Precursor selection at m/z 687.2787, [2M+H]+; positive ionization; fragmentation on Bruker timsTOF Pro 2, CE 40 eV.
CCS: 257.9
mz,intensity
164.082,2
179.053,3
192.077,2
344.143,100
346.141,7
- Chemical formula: C18H21N3O2S
- Note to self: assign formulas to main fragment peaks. 344.143 C18H22N3O2S+
- Identify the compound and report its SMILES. CC1CCc2sc(C(=O)N3CCc4nn(C)c(=O)cc4C3)cc2C1
